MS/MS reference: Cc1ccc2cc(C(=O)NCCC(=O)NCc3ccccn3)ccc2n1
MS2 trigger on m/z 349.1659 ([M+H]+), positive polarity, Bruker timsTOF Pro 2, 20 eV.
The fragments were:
349.167 941 C20H21N4O2+
331.156 164 C20H19N4O+
241.098 999 C14H13N2O2+
199.088 59 C12H11N2O+
187.087 22 C11H11N2O+
170.061 526 C11H8NO+
163.088 181 C9H11N2O+
145.076 22 C9H9N2+
109.077 429 C6H9N2+
92.050 31 C6H6N+
CCS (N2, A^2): 187.0
